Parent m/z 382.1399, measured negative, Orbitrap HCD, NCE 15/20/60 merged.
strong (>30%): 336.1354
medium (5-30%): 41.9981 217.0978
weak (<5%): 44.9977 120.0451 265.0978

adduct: [M+HCOO]-
neutral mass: 337.1426
formula: C19H19N3O3
fragments: 336.1354 C19H18N3O3-, 217.0978 C12H13N2O2-, 41.9981 CNO-
smiles: O=C1CCN(C(=O)c2ccc(C(=O)Nc3ccccc3)cc2)CCN1
